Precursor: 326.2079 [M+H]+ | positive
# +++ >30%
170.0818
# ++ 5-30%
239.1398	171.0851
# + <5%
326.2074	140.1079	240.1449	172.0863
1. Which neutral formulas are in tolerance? C16H27N3O4 (+1.4 ppm), C14H32NO5P (-3.6 ppm), C11H28ClN7O2 (+4.1 ppm), C14H24FN7O (-6.2 ppm); 23 CHNOPSFCl formulas within 10 ppm
2. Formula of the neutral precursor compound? C16H27N3O4
3. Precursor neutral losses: C4H9NO (morpholine) to 239.1398
4. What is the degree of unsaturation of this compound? 5
5. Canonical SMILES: C1(CC)(CC)CNC(=O)C1NC(=O)CCC(=O)N1CCOCC1
6. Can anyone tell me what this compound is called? N-(4,4-diethyl-2-oxopyrrolidin-3-yl)-4-(morpholin-4-yl)-4-oxobutanamide
7. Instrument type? Bruker timsTOF Pro 2
8. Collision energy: 20 eV
9. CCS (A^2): 177.6
